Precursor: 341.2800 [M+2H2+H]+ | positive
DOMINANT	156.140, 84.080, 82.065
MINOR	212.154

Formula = C19H32N2O3
Diagnostic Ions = 84.080 = tetrahydropyridinium (piperidine type)
Smiles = COC1CCCC(CC(=O)N2CCC(N3CCCCC3=O)CC2)C1
Instrument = Bruker timsTOF Pro 2
Collision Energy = 40 eV
Ccs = 195.9
